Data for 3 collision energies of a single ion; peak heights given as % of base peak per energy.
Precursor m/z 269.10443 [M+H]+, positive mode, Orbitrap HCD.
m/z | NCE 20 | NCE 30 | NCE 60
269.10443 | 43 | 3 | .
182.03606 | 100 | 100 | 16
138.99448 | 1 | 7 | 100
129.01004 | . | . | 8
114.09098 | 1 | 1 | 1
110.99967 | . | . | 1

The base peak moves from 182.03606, C9H9ClNO+, at the lowest energy to 138.99448, C7H4ClO+, at the highest.
Determine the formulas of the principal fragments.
182.03606 C9H9ClNO+, 138.99448 C7H4ClO+
Top-ranked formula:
C13H17ClN2O2
Chemical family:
Benzenoids > Benzene and substituted derivatives > Benzoic acids and derivatives
Structural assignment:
O=C(NCCN1CCOCC1)c1ccc(Cl)cc1
What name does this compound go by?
moclobemide
